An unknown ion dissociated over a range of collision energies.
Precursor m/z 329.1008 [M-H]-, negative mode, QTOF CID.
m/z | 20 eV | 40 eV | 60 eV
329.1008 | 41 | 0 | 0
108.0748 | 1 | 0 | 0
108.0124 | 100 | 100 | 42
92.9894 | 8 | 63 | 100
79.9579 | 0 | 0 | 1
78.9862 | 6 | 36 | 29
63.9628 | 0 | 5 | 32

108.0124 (C2H6NO2S-) is most intense at low collision energy but is overtaken by 92.9894 (CH3NO2S-) at high collision energy.
{"formula": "C14H22N2O3S2", "name": "N-[(5,5-dimethyl-4,5,6,7-tetrahydro-1-benzothiophen-2-yl)methyl]-2-(methylsulfamoyl)acetamide", "smiles": "CNS(=O)(=O)CC(=O)NCc1cc2c(s1)CCC(C)(C)C2"}
